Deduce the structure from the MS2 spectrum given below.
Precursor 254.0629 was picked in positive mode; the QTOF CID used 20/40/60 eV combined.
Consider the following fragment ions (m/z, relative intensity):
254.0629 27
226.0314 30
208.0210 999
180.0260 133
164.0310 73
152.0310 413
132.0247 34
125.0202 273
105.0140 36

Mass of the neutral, [M+H]+ basis: 254.0629 - 1.0073 = 253.0556 Da
Got 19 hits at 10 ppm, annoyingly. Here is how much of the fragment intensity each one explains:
C7H15N3O3S2 +0.6 ppm, 71%
C12H9F2NO3 +2.3 ppm, 100%
C7H10ClF2N5O +5.6 ppm, 52%
C6H10F2N5O2P +6.3 ppm, 98%
C12H9F2NO3 was retained as the molecular formula: +2.3 ppm, RDBE 8, best fragment agreement.
Here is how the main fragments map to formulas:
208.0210 C10H4F2NO2+, loss of ethanol (C2H6O)
180.0260 C9H4F2NO+, loss of C3H6O2
164.0310 C9H4F2N+, loss of C3H6O3
152.0310 C8H4F2N+, loss of C4H6O3
132.0247 C8H3FN+, loss of C4H7FO3
Observed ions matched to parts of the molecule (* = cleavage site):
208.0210 *C(=O)c1cnc2c(F)c(F)ccc2c1O
180.0260 *c1cnc2c(F)c(F)ccc2c1O
164.0310 *c1cnc2c(F)c(F)ccc2c1*
Solution: ethyl 7,8-difluoro-4-hydroxyquinoline-3-carboxylate (C12H9F2NO3), SMILES CCOC(=O)c1cnc2c(F)c(F)ccc2c1O.
